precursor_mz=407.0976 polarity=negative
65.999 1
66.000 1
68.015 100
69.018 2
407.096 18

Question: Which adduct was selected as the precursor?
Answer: [M-H]-
Question: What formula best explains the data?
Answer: C18H15F3N4O4
Question: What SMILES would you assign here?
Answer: CCOC(=O)c1cnn(-c2ccc(C(=O)NCc3ccon3)cc2)c1C(F)(F)F
Question: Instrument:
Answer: Bruker timsTOF Pro 2
Question: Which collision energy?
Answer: 20 eV
Question: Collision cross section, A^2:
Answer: 199.0
